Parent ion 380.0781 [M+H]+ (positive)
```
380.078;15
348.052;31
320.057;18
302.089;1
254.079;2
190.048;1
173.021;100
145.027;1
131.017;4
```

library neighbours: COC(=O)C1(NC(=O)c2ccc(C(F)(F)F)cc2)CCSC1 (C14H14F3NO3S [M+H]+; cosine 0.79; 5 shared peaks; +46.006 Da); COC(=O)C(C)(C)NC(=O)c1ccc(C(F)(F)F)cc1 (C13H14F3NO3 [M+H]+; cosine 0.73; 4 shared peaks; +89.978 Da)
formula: C15H16F3NO5S
fragments: 348.052 C14H13F3NO4S+; 320.057 C13H13F3NO3S+; 173.021 C8H4F3O+
smiles: COC(=O)C1(NC(=O)c2ccc(C(F)(F)F)cc2)CCS(=O)(=O)CC1
name: methyl 1,1-dioxo-4-[4-(trifluoromethyl)benzamido]-1lambda6-thiane-4-carboxylate
instrument: Bruker timsTOF Pro 2
collision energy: 20 eV
ccs: 194.8
